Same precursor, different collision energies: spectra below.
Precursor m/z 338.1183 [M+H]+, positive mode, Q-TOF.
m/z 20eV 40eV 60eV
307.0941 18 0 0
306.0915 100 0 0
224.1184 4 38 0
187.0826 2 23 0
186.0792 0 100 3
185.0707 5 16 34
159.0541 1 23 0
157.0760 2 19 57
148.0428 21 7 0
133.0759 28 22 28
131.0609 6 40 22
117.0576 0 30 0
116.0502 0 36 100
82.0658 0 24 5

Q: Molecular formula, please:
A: C15H19N3O4S
Q: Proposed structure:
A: COCc1ccccc1-c1noc(CC2CNCCS2(=O)=O)n1
